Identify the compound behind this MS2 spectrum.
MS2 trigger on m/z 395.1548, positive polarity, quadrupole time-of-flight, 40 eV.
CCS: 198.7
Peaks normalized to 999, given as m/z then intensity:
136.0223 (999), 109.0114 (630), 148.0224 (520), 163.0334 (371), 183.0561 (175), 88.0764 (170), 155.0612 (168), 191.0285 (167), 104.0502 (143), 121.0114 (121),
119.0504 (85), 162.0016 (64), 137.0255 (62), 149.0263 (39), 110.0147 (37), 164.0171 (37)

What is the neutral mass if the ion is [M+H]+? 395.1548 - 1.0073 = 394.1475 Da.
Entry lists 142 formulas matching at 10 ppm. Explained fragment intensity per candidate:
C18H23FN4O3S +0.1 ppm, 96%
C19H27N2O3PS -1.2 ppm, 97%
C20H27ClN2O2S -1.7 ppm, 97%
C12H24FN8O2PS +2.7 ppm, 89%
C21H22N4O2S +3.0 ppm, 96%
Tie-break: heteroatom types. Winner C21H22N4O2S (+3.0 ppm, RDBE 13); runner-up C19H27N2O3PS needs more element kinds.
Fragment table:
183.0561 C11H7N2O+, loss of C10H16N2OS
164.0171 C8H6NOS+, loss of C13H17N3O
163.0334 C8H7N2S+, loss of C13H16N2O2
155.0612 C10H7N2+, loss of C11H16N2O2S
148.0224 C8H6NS+, loss of C13H17N3O2
136.0223 C7H6NS+, loss of C14H17N3O2
121.0114 C7H5S+, loss of C14H18N4O2
109.0114 C6H5S+, loss of C15H18N4O2
88.0764 C4H10NO+, loss of C17H13N3OS
Portions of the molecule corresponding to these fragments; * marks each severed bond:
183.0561 *c1oc(-c2ccc(C)cc2)nc1C#N
109.0114 *CC(*)c1cccs1
88.0764 *N1CCOCC1
Assigned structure Cc1ccc(-c2nc(C#N)c(NCC(c3cccs3)N3CCOCC3)o2)cc1; molecular formula C21H22N4O2S.
